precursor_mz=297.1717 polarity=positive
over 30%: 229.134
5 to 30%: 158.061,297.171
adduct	[M+H]+
candidate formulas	C17H20N4O (+2.4 ppm), C9H24N6O3S (+4.6 ppm), C15H30Cl2O (-10.0 ppm); 21 CHNOPSFCl formulas within 10 ppm
formula	C17H20N4O
smiles	Cc1[nH]c2ccccc2c1C(=O)NCC(C)Cn1ccnc1
instrument	Bruker timsTOF Pro 2
collision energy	20 eV
ccs	175.6
